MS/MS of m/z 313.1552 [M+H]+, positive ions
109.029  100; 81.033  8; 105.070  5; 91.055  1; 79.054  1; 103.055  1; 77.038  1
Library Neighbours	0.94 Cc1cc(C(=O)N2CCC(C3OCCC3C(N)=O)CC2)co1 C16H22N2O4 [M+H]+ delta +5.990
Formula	C18H20N2O3
Precursor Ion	C18H21N2O3+
Fragments	109.029 C6H5O2+, 105.070 C8H9+, 81.033 C5H5O+
Smiles	Cc1cc(C(=O)N2CCCNC(=O)C2Cc2ccccc2)co1
Name	3-benzyl-4-(5-methylfuran-3-carbonyl)-1,4-diazepan-2-one
Instrument	Bruker timsTOF Pro 2
Collision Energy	60 eV
Ccs	170.2
